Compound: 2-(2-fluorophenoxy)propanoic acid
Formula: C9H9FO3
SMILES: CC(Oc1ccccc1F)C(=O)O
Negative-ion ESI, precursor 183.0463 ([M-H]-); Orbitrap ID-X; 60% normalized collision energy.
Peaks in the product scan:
DOMINANT (>30%)	111.025
INTERMEDIATE (5-30%)	65.003, 91.018
